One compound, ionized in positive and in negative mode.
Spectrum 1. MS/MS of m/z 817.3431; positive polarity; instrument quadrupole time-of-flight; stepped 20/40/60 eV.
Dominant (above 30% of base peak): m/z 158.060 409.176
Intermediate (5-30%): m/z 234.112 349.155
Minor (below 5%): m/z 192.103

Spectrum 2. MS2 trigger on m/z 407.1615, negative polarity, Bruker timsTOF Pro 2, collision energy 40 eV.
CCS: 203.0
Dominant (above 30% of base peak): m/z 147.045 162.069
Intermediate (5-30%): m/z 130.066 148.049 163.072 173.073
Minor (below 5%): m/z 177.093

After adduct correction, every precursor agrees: 408.1679 from 817.3431 as [2M+H]+, 408.1688 from 407.1615 as [M-H]-.
Formula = C23H24N2O5
Fragments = from the [M-H]- precursor, 177.093 C11H13O2-, 173.073 C10H9N2O-, 162.069 C10H10O2-, 147.045 C9H7O2-, 130.066 C9H8N-
Smiles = COc1cc2c(cc1OC)C(CC(=O)O)N(C(=O)c1cn(C)c3ccccc13)CC2
